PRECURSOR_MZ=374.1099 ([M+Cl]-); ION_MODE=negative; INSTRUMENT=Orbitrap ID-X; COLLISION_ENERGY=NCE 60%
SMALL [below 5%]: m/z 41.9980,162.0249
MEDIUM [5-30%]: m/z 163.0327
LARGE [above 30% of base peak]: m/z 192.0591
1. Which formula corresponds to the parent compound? C19H21N3OS
2. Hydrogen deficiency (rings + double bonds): 11
3. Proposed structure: c1(-c2cnc(CCNC(=O)C(CC)c3ccccc3)[nH]2)cccs1
